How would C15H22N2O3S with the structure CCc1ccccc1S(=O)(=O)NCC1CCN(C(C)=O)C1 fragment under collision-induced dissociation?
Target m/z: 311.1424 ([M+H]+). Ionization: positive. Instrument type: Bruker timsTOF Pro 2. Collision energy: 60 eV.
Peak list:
68.050:6[C4H6N+] 70.066:5[C4H8N+] 77.039:100[C6H5+] 79.055:73[C6H7+] 82.066:15[C5H8N+] 84.081:10[C5H10N+] 91.055:6[C7H7+] 103.055:63[C8H7+] 105.070:79[C8H9+] 112.076:7[C6H10NO+]
